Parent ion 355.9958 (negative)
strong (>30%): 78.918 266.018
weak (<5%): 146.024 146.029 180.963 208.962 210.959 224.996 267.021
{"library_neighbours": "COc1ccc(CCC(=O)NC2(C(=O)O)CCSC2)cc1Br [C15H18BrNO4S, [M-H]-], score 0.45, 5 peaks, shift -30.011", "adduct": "[M-H]-", "neutral_mass": "357.0034", "formula": "C14H16BrNO3S", "fragments": "266.018 C12H13BrNO-; 208.962 C9H6BrO-; 78.918 Br-", "smiles": "O=C(CCc1cccc(Br)c1)NC1(C(=O)O)CCSC1", "instrument": "Bruker timsTOF Pro 2", "collision_energy": "40 eV", "ccs": "254.1"}
